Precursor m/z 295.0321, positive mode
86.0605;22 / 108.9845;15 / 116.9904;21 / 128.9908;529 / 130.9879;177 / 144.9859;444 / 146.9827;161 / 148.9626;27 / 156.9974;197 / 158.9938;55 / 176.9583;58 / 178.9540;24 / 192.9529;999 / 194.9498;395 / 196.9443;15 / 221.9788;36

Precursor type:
[M+H]+
Candidate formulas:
C13H5F3N2O3 (-1.4 ppm), C9H11ClN2O7 (-2.2 ppm), C10H12ClFN2O3S (+2.4 ppm), C9H12FN2O4PS (+3.0 ppm); 76 CHNOPSFCl formulas within 10 ppm
Provide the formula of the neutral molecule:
C10H12ClFN2O3S
Structure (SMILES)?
CNC(=O)CCNS(=O)(=O)c1ccc(F)cc1Cl
Instrument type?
Bruker timsTOF Pro 2
Collision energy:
40 eV
CCS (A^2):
157.9
